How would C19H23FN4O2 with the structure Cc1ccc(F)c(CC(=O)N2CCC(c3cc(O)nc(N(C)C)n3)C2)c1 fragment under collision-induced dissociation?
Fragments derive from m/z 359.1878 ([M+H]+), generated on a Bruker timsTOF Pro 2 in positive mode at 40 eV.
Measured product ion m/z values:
180.1142 = 999; 209.1405 = 865; 123.0614 = 726 "C8H8F+"; 178.0984 = 692; 192.1140 = 183; 110.0611 = 160; 359.1883 = 110 "C19H24FN4O2+"; 122.0611 = 64; 139.0879 = 56; 166.0988 = 55; 207.1243 = 53 "C10H15N4O+"; 164.0827 = 43
